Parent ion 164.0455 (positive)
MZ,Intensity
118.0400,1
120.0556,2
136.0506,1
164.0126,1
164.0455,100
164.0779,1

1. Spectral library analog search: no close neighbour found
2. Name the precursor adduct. [M+H]+
3. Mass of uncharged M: 163.0382
4. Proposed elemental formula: C7H5N3O2
5. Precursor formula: C7H6N3O2+
6. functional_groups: carboxylic acid, pyridine, imidazole
7. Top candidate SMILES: O=C(O)c1cnc2nc[nH]c2c1
8. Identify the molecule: 3H-IMIDAZO[4,5-B]PYRIDINE-6-CARBOXYLIC ACID
9. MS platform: Orbitrap ID-X
10. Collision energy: 20% (normalized)
